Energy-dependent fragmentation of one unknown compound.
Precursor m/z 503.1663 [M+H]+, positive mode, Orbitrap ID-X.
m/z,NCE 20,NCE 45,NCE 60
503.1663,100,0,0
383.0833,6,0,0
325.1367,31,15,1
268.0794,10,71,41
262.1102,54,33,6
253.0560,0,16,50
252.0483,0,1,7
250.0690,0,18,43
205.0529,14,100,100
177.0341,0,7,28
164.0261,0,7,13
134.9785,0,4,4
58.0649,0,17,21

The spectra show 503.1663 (C28H28ClN4OS+) as the strongest signal at low energy, with 205.0529 (C11H10ClN2+) taking its place at high energy.
{"fragments": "325.1367 C19H21N2OS+; 268.0794 C16H14NOS+; 262.1102 C14H17ClN3+; 250.0690 C16H12NS+; 205.0529 C11H10ClN2+; 164.0261 C9H7ClN+; 58.0649 C3H8N+", "formula": "C28H27ClN4OS", "smiles": "N(CCN(C)CCNc1ccnc2cc(Cl)ccc12)c1ccc(C)c2sc3ccccc3c(=O)c12"}
